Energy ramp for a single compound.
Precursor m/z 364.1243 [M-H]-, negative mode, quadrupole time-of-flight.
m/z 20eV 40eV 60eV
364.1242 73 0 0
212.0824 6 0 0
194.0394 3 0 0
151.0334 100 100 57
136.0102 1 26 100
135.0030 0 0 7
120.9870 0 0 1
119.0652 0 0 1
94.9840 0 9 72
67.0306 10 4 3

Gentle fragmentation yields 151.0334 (C7H7N2S-) as the main ion, while stronger fragmentation makes 136.0102 (C6H4N2S-) the main ion.
- Major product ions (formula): 151.0334 C7H7N2S-; 136.0102 C6H4N2S-; 67.0306 C3H3N2-
- Molecular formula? C19H19N5OS
- Tentative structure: Cc1nn(C)c2sc(C(=O)NCc3ccccc3Cn3cccn3)cc12
